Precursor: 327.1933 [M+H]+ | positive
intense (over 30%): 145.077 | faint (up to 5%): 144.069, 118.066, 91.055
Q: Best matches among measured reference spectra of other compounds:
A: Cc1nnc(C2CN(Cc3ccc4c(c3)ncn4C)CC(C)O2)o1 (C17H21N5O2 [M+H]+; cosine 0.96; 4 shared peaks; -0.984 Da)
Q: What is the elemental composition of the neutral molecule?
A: C17H22N6O
Q: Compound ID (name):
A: 5-{[(3S,4S)-3-methoxy-4-(1-methyl-1H-1,2,3-triazol-4-yl)pyrrolidin-1-yl]methyl}-1-methyl-1H-1,3-benzodiazole
Q: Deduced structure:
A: Cn1cnc2cc(CN3CC(OC)C(c4cn(C)nn4)C3)ccc21
Q: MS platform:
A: Bruker timsTOF Pro 2
Q: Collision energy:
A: 40 eV
Q: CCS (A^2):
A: 250.2
